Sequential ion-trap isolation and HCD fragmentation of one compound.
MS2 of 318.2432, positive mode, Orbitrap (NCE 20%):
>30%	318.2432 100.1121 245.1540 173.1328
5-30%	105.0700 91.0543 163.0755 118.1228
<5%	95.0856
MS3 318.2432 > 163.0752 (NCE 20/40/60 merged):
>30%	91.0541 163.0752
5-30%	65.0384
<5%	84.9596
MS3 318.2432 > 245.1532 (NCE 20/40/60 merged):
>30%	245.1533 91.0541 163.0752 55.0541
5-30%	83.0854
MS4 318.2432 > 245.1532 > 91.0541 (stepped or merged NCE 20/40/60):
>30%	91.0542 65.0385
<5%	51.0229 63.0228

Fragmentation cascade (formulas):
C20H32NO2+ -(C10H21N)-> C10H11O2+
C20H32NO2+ -(C4H11N)-> C16H21O2+ -(C9H14O2)-> C7H7+
adduct	[M+H]+
formula	C20H31NO2
smiles	c1(C(C(=O)OCCN(CC)CC)C2CCCCC2)ccccc1
name	drofenine
